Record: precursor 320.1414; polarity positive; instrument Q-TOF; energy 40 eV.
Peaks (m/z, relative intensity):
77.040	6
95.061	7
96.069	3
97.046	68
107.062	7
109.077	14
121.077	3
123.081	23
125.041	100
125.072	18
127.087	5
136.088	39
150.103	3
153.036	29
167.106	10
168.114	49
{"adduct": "[M+H]+", "neutral_mass": "319.1332", "formula": "C16H18FN3O3", "groups": "carboxylic acid, tertiary amine, benzene ring, morpholine, pyrazole, aryl fluoride", "smiles": "Cn1cc(C2CN(C(C(=O)O)c3ccc(F)cc3)CCO2)cn1"}
